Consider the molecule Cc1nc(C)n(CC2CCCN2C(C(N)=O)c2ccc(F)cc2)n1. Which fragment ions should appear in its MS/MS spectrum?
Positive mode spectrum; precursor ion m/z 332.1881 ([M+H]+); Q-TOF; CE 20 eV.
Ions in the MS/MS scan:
w, below 5%	190.1033 / 152.0512 / 124.0566 / 112.0767 / 84.0811
m, 5-30%	332.1884 / 287.1670
s, above 30% of base peak	235.1249
CCS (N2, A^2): 174.4
